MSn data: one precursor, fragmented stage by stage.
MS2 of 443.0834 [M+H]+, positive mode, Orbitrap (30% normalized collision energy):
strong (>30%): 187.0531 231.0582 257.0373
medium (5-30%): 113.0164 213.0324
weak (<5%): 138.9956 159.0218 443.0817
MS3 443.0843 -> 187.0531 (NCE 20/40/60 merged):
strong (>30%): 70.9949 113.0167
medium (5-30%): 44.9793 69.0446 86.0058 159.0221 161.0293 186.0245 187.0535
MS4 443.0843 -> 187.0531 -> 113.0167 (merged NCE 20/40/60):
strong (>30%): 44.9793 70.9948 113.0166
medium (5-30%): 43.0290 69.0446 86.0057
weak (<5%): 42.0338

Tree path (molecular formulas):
C20H19N4O4S2+ -(C13H8N2O2S)-> C7H11N2O2S+ -(C3H6O2)-> C4H5N2S+
{"formula": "C20H18N4O4S2", "smiles": "CCOC(=O)Cc1csc(NC(=O)c2sc3nc4ccc(OC)cc4cc3c2N)n1"}
